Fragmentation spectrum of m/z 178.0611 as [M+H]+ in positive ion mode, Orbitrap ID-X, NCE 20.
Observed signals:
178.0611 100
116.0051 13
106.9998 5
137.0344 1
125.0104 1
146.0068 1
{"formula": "C8H7N3O2", "rdbe": "7", "smiles": "Cc1nnc2ccc(C(=O)O)cn12"}
